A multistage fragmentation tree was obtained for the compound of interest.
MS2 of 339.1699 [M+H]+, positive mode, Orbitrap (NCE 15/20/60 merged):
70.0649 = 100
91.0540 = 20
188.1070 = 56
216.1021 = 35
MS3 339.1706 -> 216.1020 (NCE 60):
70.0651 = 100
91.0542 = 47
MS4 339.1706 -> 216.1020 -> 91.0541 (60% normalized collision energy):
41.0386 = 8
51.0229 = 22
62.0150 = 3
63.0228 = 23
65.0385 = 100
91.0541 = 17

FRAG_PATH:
C20H23N2O3+ -(C7H9NO)-> C13H14NO2+ -(C6H7NO2)-> C7H7+
Suggest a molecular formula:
C20H22N2O3
Structure, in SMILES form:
Cc1ccc(NC(=O)C2CCCN2C(=O)Cc2ccccc2)c(O)c1
